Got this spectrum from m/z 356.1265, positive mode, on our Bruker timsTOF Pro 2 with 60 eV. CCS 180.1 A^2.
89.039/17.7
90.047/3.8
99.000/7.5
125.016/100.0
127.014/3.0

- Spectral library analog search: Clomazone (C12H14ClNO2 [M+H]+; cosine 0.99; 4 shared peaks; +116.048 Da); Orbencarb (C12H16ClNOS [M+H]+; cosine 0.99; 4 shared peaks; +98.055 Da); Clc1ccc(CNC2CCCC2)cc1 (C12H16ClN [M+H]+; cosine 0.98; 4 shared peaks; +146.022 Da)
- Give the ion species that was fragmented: [M+H]+
- So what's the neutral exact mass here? 355.1187
- Proposed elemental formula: C17H22ClNO5
- Give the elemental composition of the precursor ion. C17H23ClNO5+
- Key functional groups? carboxylic acid, amide, benzene ring, aryl chloride
- Assigned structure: O=C(O)CCN(C(=O)COCc1ccccc1Cl)C1CCOCC1
